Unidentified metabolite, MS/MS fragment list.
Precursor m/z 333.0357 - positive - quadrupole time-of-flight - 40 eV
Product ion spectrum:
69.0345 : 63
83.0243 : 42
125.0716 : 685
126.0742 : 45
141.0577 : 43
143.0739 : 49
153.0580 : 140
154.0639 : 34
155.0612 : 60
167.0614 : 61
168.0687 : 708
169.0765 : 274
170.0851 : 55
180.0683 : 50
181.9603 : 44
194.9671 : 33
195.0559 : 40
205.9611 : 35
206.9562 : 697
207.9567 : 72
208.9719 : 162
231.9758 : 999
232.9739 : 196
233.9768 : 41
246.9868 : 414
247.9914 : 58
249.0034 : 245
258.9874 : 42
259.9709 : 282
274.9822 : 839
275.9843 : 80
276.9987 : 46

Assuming [M+H]+, subtracting the adduct gives 333.0357 - 1.0073 = 332.0284 Da for the neutral.
Allowing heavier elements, C14H13BrN4O fits at +3.5 ppm (RDBE 10).
Main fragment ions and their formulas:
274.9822 C12H8BrN2O+, loss of C2H6N2
249.0034 C11H10BrN2+, loss of C3H4N2O
246.9868 C11H8BrN2+, loss of C3H6N2O
232.9739 C10H6BrN2+, loss of C4H8N2O
231.9758 C11H7BrN+, loss of C3H7N3O
206.9562 C8H4BrN2+, loss of C6H10N2O
169.0765 C11H9N2+, loss of C3H5BrN2O
168.0687 C11H8N2+, loss of C3H6BrN2O
125.0716 C6H9N2O+, loss of C8H5BrN2
Fragmentation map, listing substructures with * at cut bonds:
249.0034 *C1CCN(c2cccc(Br)c2C#N)C1
246.9868 *C1CCN(c2cccc(Br)c2C#N)C1
232.9739 *CCN(C*)c1cccc(Br)c1C#N
169.0765 *c1cccc(N2CCC(*)C2)c1C#N
Structure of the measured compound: 2-bromo-6-[3-(3-methyl-1,2,4-oxadiazol-5-yl)pyrrolidin-1-yl]benzonitrile, C14H13BrN4O, Cc1noc(C2CCN(c3cccc(Br)c3C#N)C2)n1.
